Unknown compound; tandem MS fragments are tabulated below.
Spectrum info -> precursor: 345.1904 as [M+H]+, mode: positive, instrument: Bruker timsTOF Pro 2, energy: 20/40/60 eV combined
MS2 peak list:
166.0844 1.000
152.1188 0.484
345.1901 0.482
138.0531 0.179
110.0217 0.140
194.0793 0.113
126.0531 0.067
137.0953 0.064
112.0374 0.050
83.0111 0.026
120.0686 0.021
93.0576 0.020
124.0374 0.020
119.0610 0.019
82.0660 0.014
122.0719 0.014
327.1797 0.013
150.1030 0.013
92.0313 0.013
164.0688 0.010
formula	C16H23F3N4O
smiles	CN(C)c1ncccc1N(C)C(=O)C1CCCN(CC(F)(F)F)C1
